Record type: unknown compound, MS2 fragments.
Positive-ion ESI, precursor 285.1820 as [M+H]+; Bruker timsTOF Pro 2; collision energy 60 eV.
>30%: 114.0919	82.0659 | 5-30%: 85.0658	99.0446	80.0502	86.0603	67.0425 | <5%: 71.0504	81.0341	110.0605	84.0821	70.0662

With [M+H]+ as the ion type, we get M = 285.1820 - 1.0073 = 284.1747.
Within 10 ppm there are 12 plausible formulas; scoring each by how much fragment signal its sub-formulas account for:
C15H20N6 -0.8 ppm, 89%
C14H24N2O4 +3.9 ppm, 100%
C12H21FN6O -4.8 ppm, 100%
C14H25ClN4 -7.2 ppm, 89%
C9H22F2N6O2 -8.8 ppm, 56%
Candidate C14H24N2O4 preferred (+3.9 ppm, RDBE 4); candidates such as C12H21FN6O achieve the same coverage only with more heteroatom kinds.
The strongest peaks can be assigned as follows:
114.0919 C6H12NO+, loss of C8H13NO3
99.0446 C5H7O2+, loss of C9H18N2O2
86.0603 C4H8NO+, loss of C10H17NO3
85.0658 C5H9O+, loss of C9H16N2O3
82.0659 C5H8N+, loss of C9H17NO4
80.0502 C5H6N+, loss of C9H19NO4
67.0425 C4H5N+, loss of C10H20NO4
Substructure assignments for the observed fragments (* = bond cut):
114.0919 *N1CCCC1(*)COC
99.0446 *OC1CC(C(*)=O)C1
Here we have 1-(3-ethoxycyclobutanecarbonyl)-2-(methoxymethyl)pyrrolidine-2-carboxamide, C14H24N2O4, whose SMILES is C1CCN(C(=O)C2CC(OCC)C2)C1(COC)C(N)=O.
